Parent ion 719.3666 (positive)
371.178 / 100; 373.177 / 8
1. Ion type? [2M+Na]+
2. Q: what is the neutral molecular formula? C16H29FN2O3S
3. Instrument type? Bruker timsTOF Pro 2
4. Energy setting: 20 eV
5. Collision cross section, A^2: 259.8
